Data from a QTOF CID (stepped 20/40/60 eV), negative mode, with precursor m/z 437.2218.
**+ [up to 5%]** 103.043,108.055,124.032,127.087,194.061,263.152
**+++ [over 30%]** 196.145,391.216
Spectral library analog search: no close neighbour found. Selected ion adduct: [M+HCOO]-. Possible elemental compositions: C20H29FN4O3 (+3.1 ppm), C17H33FN4O3S (-5.5 ppm), C15H27F3N8O (-6.1 ppm), C16H25FN10O (+10.0 ppm); 53 CHNOPSFCl formulas within 10 ppm. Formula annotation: C20H29FN4O3. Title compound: N-[2-(3-fluoro-4-methoxyphenyl)ethyl]-4-(1-methylpyrrolidine-2-carbonyl)piperazine-1-carboxamide. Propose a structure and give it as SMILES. C1CC(C(=O)N2CCN(C(=O)NCCc3ccc(OC)c(F)c3)CC2)N(C)C1.
